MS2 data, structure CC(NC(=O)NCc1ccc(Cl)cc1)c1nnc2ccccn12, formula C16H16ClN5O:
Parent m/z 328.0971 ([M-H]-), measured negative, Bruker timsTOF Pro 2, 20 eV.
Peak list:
ms2 = {118.042: (100, "C6H4N3-"), 138.011: (25, "C7H5ClN-"), 161.082: (12, "C8H9N4-"), 166.006: (59, "C8H5ClNO-"), 172.037: 4, 187.063: (43, "C9H7N4O-"), 209.048: (48, "C10H10ClN2O-"), 328.097: (63, "C16H15ClN5O-")}
Ion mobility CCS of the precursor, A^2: 177.6
